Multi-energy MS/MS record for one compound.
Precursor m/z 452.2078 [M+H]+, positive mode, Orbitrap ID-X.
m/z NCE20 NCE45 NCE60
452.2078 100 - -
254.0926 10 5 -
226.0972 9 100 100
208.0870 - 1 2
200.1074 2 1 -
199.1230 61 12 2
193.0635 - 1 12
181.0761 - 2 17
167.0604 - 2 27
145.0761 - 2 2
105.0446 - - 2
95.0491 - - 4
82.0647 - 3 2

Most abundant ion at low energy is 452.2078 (C27H26N5O2+); at high energy it is 226.0972 (C13H12N3O+).
Fragments	226.0972 C13H12N3O+, 199.1230 C13H15N2+, 193.0635 C12H7N3+, 181.0761 C12H9N2+, 167.0604 C11H7N2+
Formula	C27H25N5O2
Smiles	Cc1nn(-c2ccccc2)c2nc(C(=O)N3CCC(C4C(=O)Nc5ccccc54)CC3)ccc12
